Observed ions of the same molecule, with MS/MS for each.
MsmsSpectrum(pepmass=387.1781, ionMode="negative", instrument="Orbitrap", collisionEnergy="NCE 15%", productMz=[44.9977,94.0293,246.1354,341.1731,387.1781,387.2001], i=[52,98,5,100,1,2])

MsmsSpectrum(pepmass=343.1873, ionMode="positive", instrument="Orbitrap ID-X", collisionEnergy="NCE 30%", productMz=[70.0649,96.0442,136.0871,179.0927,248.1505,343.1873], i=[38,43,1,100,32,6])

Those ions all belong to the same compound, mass 342.1799 from 387.1781 as [M+HCOO]-; 342.1800 from 343.1873 as [M+H]+.
Give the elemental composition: C17H22N6O2
What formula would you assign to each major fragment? from the [M+HCOO]- precursor, 341.1731 C17H21N6O2-, 246.1354 C12H16N5O-, 94.0293 C5H4NO-
Connectivity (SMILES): Cc1nc2n(n1)CC(NC(=O)N1CCC(Oc3ccncc3)C1)CC2
